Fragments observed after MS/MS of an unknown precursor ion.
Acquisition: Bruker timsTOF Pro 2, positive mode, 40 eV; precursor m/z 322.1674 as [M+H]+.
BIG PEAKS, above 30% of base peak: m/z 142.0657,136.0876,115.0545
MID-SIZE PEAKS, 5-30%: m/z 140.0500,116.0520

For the [M+H]+ case the neutral comes to 322.1674 - 1.0073 = 321.1601 Da.
Against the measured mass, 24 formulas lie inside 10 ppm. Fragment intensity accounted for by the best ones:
C15H20FN5O2 +0.1 ppm, 95%
C16H24N3O2P -1.5 ppm, 95%
C18H19N5O +3.6 ppm, 95%
C15H23N5OS -6.9 ppm, 95%
Rather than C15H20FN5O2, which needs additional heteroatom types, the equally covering C18H19N5O is selected (+3.6 ppm, RDBE 12).
Taking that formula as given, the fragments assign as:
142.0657 C10H8N+, loss of C8H12N4O
140.0500 C10H6N+, loss of C8H14N4O
136.0876 C7H10N3+, loss of C11H10N2O
115.0545 C9H7+, loss of C9H13N5O
Best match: 1-(3-cyanophenyl)-N-{2-methyl-5H,6H,7H,8H-[1,2,4]triazolo[1,5-a]pyridin-8-yl}cyclopropane-1-carboxamide (C18H19N5O), SMILES Cc1nc2n(n1)CCCC2NC(=O)C1(c2cccc(C#N)c2)CC1
